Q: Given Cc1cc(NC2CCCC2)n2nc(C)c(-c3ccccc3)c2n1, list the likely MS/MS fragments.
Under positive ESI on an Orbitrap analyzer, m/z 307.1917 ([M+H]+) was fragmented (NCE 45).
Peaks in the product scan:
- STRONG (over 30%): 239.129
- MEDIUM (5 to 30%): 157.076, 198.102, 222.103, 224.106, 307.192
